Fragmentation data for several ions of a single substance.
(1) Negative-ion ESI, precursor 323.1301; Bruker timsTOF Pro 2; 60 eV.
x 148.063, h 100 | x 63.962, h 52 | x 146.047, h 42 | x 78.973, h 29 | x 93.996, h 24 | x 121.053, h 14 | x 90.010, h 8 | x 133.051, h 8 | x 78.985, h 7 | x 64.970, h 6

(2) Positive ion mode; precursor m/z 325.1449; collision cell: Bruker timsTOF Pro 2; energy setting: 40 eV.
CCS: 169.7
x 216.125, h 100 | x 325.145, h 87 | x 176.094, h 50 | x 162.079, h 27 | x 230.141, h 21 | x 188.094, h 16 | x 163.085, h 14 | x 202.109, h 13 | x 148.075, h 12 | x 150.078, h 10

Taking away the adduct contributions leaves 324.1374 from 323.1301 as [M-H]-; 324.1376 from 325.1449 as [M+H]+.
FORMULA	C13H20N6O2S
FRAGMENTS	from the [M+H]+ precursor, 230.141 C12H16N5+, 216.125 C11H14N5+, 188.094 C9H10N5+, 176.094 C8H10N5+, 162.079 C7H8N5+
SMILES	Cn1ncc2c(N3CCCC(CNS(C)(=O)=O)C3)ncnc21
